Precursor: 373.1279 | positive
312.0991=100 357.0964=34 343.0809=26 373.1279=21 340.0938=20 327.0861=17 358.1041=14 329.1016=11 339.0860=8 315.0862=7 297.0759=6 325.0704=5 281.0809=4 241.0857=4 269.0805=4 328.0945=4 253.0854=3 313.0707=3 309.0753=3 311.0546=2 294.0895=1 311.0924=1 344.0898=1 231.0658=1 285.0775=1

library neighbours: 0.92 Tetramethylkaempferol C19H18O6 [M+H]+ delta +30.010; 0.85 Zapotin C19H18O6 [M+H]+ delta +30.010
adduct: [M+H]+
candidate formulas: C20H20O7 (-0.8 ppm), C12H23F2N4O3PS (+2.6 ppm), C11H14F2N10O3 (-3.3 ppm); 59 CHNOPSFCl formulas within 5 ppm
formula: C20H20O7
class: Flavonoids
np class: Shikimates and Phenylpropanoids / Flavonoids / Flavonols
smiles: c1cc(-c2oc3cc(OC)cc(OC)c3c(=O)c2OC)cc(OC)c1OC
name: Quercetin pentamethyl ether
instrument: Orbitrap ID-X
collision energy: 45% (normalized)
